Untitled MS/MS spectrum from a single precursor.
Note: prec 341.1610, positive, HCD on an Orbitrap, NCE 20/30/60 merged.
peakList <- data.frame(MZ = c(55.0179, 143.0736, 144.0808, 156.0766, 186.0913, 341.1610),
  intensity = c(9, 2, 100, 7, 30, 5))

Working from [M+H]+: M = 341.1610 - 1.0073 = 340.1537 Da.
Candidate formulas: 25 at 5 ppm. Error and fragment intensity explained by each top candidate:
C18H20N4O3 +0.5 ppm, 100%
C15H21FN4O4 -2.8 ppm, 100%
C13H21ClN8O +3.1 ppm, 100%
Result: C18H20N4O3 (+0.5 ppm, RDBE 11). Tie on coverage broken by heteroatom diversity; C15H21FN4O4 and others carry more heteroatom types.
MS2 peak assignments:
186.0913 C12H12NO+, loss of C6H9N3O2
156.0766 C6H10N3O2+, loss of C12H11NO
144.0808 C10H10N+, loss of C8H11N3O3
55.0179 C3H3O+, loss of C15H18N4O2
Cleaved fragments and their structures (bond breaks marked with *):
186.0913 *C(=O)CCc1c[nH]c2ccc(C)cc12
156.0766 *N1CCN2C(=O)NC(=O)C2C1
144.0808 *Cc1c[nH]c2ccc(C)cc12
55.0179 *CCC(*)=O
Our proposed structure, Cc1ccc2[nH]cc(CCC(=O)N3CCN4C(=O)NC(=O)C4C3)c2c1, matches the formula C18H20N4O3.
